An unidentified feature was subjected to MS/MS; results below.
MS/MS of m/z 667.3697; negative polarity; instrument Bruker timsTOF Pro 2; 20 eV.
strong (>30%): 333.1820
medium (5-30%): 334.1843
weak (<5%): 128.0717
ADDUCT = [2M-H]-
NEUTRAL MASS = 334.1893
PRECURSOR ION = C36H51N4O8-
FORMULA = C18H26N2O4
GROUPS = carboxylic acid; urea; benzene ring; piperidine
SMILES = CC(C)c1ccccc1OCCNC(=O)N1CCCC(C(=O)O)C1
